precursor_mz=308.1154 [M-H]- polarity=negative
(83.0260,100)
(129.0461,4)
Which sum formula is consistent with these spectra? C16H15N5O2. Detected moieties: amide; pyridine. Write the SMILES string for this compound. Cc1nc(C2(NC(=O)c3ccnc4ccncc34)CCC2)no1. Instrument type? Bruker timsTOF Pro 2. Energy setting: 40 eV. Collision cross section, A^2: 174.6.
